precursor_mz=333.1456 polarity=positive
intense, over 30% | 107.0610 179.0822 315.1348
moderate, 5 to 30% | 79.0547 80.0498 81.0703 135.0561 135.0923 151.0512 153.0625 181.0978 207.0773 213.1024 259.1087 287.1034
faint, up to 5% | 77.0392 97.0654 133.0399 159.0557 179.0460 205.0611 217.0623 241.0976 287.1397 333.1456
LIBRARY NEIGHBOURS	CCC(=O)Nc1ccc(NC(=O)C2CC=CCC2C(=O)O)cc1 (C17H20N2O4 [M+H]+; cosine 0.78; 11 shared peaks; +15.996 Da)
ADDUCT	[M+H]+
FORMULA	C17H20N2O5
FRAGMENTS	315.1348 C17H19N2O4+, 179.0822 C9H11N2O2+, 107.0610 C6H7N2+
SMILES	CCOC(=O)Nc1ccc(NC(=O)C2CC=CCC2C(=O)O)cc1
INSTRUMENT	Bruker timsTOF Pro 2
COLLISION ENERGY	stepped 20/40/60 eV
CCS	185.4
